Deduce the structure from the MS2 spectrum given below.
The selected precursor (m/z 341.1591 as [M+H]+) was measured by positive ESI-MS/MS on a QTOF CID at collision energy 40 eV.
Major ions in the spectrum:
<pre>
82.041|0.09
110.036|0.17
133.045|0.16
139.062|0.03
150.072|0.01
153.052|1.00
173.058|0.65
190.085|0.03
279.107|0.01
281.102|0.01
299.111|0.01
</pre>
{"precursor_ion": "C16H20F3N4O+", "fragments": "190.085 C9H11F3N+, 173.058 C9H8F3+, 110.036 C4H4N3O+", "formula": "C16H19F3N4O", "smiles": "CC(C)n1cnnc1CC(=O)NCCc1ccc(C(F)(F)F)cc1"}
